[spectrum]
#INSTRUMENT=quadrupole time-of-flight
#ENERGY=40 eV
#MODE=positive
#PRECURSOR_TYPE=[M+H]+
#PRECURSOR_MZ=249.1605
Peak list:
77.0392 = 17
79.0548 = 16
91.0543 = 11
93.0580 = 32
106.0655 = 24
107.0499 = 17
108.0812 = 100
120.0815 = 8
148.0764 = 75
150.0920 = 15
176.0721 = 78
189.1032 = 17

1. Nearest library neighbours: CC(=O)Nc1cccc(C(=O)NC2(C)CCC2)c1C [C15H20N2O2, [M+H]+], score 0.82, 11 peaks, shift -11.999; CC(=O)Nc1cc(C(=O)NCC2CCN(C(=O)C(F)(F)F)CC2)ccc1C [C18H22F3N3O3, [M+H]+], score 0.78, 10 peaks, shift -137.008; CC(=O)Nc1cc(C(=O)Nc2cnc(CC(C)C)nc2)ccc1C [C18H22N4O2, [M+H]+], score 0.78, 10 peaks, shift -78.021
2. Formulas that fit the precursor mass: C11H21FN2O3 (-1.6 ppm), C14H20N2O2 (+3.0 ppm), C12H25O3P (-3.7 ppm), C7H17FN8O (+9.2 ppm); 7 CHNOPSFCl formulas within 10 ppm
3. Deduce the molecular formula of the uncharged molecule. C14H20N2O2
4. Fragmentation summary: 176.0721 C10H10NO2+; 148.0764 C9H10NO+; 108.0812 C7H10N+
5. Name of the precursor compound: 3-acetamido-N,4-dimethyl-N-(propan-2-yl)benzamide
6. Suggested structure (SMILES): CC(=O)Nc1cc(C(=O)N(C)C(C)C)ccc1C
